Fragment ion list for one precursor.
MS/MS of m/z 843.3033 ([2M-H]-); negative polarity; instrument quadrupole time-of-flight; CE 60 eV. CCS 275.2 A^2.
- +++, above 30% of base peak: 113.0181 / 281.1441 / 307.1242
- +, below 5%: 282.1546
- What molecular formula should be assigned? C18H26N6O2S2
- Any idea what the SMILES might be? Cc1csc(NC(=O)NCC2CCCC(CNC(=O)Nc3nc(C)cs3)C2)n1
